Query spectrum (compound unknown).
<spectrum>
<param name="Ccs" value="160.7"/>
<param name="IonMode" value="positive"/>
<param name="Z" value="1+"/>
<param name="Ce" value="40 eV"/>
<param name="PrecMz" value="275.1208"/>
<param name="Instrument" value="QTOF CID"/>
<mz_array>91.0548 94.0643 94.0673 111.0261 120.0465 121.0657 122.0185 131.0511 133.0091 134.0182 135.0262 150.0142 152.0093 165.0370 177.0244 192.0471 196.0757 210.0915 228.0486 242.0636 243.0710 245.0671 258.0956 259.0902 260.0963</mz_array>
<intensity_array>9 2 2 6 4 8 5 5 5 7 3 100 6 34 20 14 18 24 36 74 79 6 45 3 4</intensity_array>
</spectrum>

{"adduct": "[M+H]+", "formula": "C15H18N2OS", "smiles": "COc1ccccc1-c1csc(C2(N)CCCC2)n1"}
